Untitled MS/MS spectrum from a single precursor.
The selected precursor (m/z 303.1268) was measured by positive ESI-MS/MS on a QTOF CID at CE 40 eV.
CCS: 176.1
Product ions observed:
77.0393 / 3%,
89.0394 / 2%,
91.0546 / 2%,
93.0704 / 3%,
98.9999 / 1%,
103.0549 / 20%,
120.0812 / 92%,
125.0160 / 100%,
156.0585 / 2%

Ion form [M+H]+; neutral M computed as 303.1268 - 1.0073 = 302.1195.
Mass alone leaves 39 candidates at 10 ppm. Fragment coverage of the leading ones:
C12H16F2N4O3 +1.6 ppm, 100%
C15H18N4OS -2.0 ppm, 100%
C17H19ClN2O +3.1 ppm, 100%
Tie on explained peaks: C17H19ClN2O vs C12H16F2N4O3. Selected C17H19ClN2O at +3.1 ppm, RDBE 9.
Taking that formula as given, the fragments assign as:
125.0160 C7H6Cl+, loss of C10H14N2O; chlorobenzyl
120.0812 C8H10N+, loss of C9H10ClNO; phenylalanine immonium
103.0549 C8H7+, loss of C9H13ClN2O
93.0704 C7H9+, loss of C10H11ClN2O
Fragments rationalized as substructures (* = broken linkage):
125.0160 *Cc1ccc(Cl)cc1
120.0812 *C(N)Cc1ccccc1
103.0549 *C(*)Cc1ccccc1
93.0704 *Cc1ccccc1
Everything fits CN(Cc1ccc(Cl)cc1)C(=O)C(N)Cc1ccccc1, a C17H19ClN2O molecule.
